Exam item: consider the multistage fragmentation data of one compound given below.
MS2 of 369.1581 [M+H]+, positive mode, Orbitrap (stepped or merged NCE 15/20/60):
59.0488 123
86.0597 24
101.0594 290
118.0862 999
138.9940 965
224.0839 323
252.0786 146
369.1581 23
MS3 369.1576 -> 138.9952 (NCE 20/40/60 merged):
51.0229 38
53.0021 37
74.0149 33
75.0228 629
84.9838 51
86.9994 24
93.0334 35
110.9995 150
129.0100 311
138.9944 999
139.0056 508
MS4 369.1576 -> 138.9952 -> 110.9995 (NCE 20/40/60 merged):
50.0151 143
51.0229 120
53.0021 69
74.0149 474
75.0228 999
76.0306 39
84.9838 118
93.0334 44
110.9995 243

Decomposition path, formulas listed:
C18H26ClN2O4+ -(C11H22N2O3)-> C7H4ClO+ -(CO)-> C6H4Cl+
formula: C18H25ClN2O4
smiles: COC(=O)CCCNC(=O)C(CC(C)C)NC(=O)c1ccc(Cl)cc1
